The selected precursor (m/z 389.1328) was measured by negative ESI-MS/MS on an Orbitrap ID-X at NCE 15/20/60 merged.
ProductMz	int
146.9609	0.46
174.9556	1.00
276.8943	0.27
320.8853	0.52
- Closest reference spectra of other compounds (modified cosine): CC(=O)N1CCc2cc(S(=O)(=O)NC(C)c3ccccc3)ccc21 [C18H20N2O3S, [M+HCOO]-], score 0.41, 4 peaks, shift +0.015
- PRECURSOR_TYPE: [M-H]-
- neutral_monoisotopic_mass: 390.1400
- Formula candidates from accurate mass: C15H18N8O5 (+0.2 ppm), C23H22N2O2S (-0.3 ppm), C17H25Cl2FN4O (+2.9 ppm), C17H24ClF5O2 (+4.0 ppm); 67 CHNOPSFCl formulas within 5 ppm
- What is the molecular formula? C15H18N8O5
